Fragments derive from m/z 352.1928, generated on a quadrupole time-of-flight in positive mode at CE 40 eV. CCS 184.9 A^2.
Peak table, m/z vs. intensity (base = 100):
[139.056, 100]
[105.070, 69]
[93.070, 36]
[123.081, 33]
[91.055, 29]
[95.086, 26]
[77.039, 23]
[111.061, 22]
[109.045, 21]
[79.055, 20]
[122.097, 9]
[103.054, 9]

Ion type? [M+H]+. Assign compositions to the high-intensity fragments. 139.056 C8H8FO+, 123.081 C8H11O+, 111.061 C7H8F+, 109.045 C7H6F+, 105.070 C8H9+, 95.086 C7H11+, 93.070 C7H9+, 91.055 C7H7+. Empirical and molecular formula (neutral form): C19H26FNO4. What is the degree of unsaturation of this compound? 7. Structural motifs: amide, benzene ring, aryl fluoride. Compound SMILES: CCOC1CC(NC(=O)COc2cc(C)ccc2F)C12CCOCC2.
